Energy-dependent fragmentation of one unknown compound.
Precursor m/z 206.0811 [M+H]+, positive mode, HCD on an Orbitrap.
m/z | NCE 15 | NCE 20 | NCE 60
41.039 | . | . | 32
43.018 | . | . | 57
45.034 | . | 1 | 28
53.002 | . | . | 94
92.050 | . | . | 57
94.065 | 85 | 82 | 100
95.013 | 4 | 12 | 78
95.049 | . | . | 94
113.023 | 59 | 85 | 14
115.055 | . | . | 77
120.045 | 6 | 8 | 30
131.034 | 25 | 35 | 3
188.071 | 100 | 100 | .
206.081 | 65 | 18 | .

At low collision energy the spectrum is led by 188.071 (C11H10NO2+); at high energy, 94.065 (C6H8N+) takes over.
{"fragments": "188.071 C11H10NO2+; 120.045 C7H6NO+; 113.023 C5H5O3+; 95.013 C5H3O2+; 94.065 C6H8N+; 92.050 C6H6N+; 53.002 C3HO+; 45.034 C2H5O+", "formula": "C11H11NO3", "smiles": "O=C(O)C1(C(=O)Nc2ccccc2)CC1"}
